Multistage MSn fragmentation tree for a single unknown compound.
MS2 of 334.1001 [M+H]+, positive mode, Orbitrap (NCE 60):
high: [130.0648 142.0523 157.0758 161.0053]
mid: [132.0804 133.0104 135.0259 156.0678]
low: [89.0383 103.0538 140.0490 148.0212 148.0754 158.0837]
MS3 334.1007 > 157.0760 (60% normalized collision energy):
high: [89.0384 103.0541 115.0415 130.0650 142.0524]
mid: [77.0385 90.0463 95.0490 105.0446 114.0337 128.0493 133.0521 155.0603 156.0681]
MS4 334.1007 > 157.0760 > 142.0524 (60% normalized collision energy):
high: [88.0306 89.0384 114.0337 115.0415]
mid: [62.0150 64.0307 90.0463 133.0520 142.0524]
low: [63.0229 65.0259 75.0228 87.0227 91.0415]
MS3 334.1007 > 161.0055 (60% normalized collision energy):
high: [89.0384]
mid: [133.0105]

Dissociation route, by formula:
C19H16N3OS+ -(C9H7NOS)-> C10H9N2+ -(CH3)-> C9H6N2+
C19H16N3OS+ -(C10H11N3)-> C9H5OS+
1. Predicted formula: C19H15N3OS
2. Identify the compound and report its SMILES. Cc1[nH]c2ccccc2c1C=NNC(=O)c1csc2ccccc12
